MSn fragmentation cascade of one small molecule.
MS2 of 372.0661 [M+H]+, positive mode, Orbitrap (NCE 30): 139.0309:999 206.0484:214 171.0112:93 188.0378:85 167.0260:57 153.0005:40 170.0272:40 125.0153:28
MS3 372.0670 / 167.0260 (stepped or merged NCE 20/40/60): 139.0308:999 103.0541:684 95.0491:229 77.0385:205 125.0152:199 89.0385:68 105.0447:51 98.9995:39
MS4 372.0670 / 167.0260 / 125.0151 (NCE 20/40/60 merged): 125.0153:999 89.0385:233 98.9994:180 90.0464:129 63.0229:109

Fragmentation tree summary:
C16H19ClNO5S+, minus C7H11NO4S gives C9H8ClO+, minus C2H2O gives C7H6Cl+
formula: C16H18ClNO5S
name: 2-[3-(2-chlorophenyl)propanoyl]-5,5-dioxo-5lambda6-thia-2-azaspiro[3.4]octane-8-carboxylic acid
smiles: O=C(O)C1CCS(=O)(=O)C12CN(C(=O)CCc1ccccc1Cl)C2
